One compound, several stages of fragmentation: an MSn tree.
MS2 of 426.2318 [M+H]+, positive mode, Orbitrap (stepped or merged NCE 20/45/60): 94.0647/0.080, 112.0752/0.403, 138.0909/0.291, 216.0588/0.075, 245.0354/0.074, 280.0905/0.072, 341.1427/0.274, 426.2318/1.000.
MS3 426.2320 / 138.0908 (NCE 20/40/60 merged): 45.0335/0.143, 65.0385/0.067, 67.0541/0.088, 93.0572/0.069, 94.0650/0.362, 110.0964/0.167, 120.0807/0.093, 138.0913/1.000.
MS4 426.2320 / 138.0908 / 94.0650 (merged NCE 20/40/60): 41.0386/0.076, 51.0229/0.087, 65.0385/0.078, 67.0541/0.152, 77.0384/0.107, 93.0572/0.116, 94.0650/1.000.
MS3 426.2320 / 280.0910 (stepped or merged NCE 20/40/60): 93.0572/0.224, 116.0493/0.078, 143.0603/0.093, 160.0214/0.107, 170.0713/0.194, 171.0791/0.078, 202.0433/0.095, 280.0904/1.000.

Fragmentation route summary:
C23H32N5OS+, minus C15H20N4S gives C8H12NO+, minus C2H4O gives C6H8N+
C23H32N5OS+, minus C7H18N2O gives C16H14N3S+
1. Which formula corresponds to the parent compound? C23H31N5OS
2. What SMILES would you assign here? C1CC(C(=O)NCCN2CCCCC2)CCN1c1nccnc1Sc1ccccc1
3. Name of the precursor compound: 1-[3-(PHENYLSULFANYL)PYRAZIN-2-YL]-N-[2-(PIPERIDIN-1-YL)ETHYL]PIPERIDINE-4-CARBOXAMIDE
